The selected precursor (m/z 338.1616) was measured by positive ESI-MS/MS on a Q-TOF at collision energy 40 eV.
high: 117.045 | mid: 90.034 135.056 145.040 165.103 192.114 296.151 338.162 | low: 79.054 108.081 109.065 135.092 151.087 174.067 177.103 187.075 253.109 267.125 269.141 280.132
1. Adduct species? [M+H]+
2. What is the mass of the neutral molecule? 337.1539
3. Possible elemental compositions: C18H19N5O2 (+1.3 ppm), C15H23ClF3N3 (+3.2 ppm), C10H23F4N5OS (-4.8 ppm), C15H25F2NO3S (+5.9 ppm), C16H29Cl2NO2 (-9.5 ppm); 38 CHNOPSFCl formulas within 10 ppm
4. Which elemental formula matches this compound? C18H19N5O2
5. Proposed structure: Cc1nnc(C23CCCC2CN(C(=O)c2cc(C)c(C#N)cn2)C3)o1
